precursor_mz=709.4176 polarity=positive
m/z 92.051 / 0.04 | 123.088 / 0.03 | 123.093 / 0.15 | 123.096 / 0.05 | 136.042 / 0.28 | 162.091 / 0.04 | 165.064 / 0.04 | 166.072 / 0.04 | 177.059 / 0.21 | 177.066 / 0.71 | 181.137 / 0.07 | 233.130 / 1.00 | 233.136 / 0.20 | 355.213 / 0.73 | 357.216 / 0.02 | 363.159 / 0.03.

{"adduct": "[2M+H]+", "formula": "C20H26N4O2", "fragments": "181.137 C10H17N2O+, 136.042 C7H6NO2+, 123.093 C7H11N2+, 92.051 C6H6N+", "smiles": "C(=O)(c1cc(C)nc(O)c1)N1CCCC(N(C)Cc2ccccn2)CC1", "instrument": "Bruker timsTOF Pro 2", "collision_energy": "60 eV", "ccs": "265.6"}
